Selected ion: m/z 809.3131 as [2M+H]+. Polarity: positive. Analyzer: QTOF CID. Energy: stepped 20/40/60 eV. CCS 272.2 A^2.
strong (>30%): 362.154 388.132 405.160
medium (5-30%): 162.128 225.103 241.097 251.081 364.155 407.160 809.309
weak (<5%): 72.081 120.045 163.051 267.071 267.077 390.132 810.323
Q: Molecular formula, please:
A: C19H24N4O4S
Q: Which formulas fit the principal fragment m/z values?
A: 225.103 C14H13N2O+; 72.081 C4H10N+
Q: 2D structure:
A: CCN(CC)S(=O)(=O)c1ccc(CNC(=O)c2cccc(NC(N)=O)c2)cc1
